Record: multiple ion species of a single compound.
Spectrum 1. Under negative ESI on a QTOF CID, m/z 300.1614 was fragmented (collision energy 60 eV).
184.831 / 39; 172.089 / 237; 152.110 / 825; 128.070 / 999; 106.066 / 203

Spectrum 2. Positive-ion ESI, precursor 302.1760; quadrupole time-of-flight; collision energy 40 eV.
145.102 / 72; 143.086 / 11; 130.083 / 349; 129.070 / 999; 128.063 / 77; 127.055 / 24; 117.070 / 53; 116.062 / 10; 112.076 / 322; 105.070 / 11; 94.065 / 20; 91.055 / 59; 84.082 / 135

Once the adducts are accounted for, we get 301.1687 from 300.1614 as [M-H]-; 301.1687 from 302.1760 as [M+H]+.
formula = C18H23NO3
fragments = from the [M+H]+ precursor, 145.102 C11H13+, 129.070 C10H9+, 128.063 C10H8+, 112.076 C6H10NO+, 84.082 C5H10N+
smiles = O=C(O)C1CCN(C(=O)CC2CCc3ccccc3C2)CC1
